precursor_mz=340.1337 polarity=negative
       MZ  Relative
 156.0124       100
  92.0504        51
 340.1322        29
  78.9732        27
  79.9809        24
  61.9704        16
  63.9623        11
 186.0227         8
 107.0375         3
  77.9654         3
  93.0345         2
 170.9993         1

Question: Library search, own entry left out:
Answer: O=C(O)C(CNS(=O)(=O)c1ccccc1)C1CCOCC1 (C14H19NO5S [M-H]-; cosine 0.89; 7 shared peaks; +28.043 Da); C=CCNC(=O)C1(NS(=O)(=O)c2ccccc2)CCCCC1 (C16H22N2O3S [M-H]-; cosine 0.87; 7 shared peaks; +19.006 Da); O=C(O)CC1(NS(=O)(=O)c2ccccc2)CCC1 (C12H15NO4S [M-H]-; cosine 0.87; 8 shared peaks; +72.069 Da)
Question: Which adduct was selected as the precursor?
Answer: [M-H]-
Question: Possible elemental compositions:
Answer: C15H23N3O4S (+0.1 ppm), C18H20ClN5 (+0.7 ppm), C8H20F5N7S (-3.3 ppm); 27 CHNOPSFCl formulas within 5 ppm
Question: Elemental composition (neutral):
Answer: C15H23N3O4S
Question: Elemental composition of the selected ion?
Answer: C15H22N3O4S-
Question: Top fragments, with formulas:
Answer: 156.0124 C6H6NO2S-, 92.0504 C6H6N-, 79.9809 H2NO2S-, 78.9732 HNO2S-, 61.9704 NOS-
Question: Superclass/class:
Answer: Benzenesulfonamides
Question: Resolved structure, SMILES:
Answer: CCN1CCCC1CNC(=O)c1cc(S(N)(=O)=O)ccc1OC
Question: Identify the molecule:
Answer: Levosulpiride
Question: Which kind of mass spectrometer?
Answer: Orbitrap ID-X, MSn scans merged into one pseudo-MS2
Question: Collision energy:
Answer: NCE 20/30/40/60 merged
